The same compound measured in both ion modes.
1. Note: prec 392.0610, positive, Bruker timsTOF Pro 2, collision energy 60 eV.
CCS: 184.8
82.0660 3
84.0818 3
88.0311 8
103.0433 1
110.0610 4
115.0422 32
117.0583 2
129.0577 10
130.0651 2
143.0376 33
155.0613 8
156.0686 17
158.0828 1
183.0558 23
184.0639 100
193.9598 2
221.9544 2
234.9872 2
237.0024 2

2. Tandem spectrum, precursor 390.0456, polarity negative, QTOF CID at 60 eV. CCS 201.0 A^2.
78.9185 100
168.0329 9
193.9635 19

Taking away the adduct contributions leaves 391.0537 from 392.0610 as [M+H]+; 391.0529 from 390.0456 as [M-H]-.
FORMULA: C17H18BrN3O3
FRAGMENTS: from the [M-H]- precursor, 78.9185 Br-
SMILES: c1cc(Br)ccc1-n1nc(C(=O)N2CCC(C(=O)O)CC2)cc1C
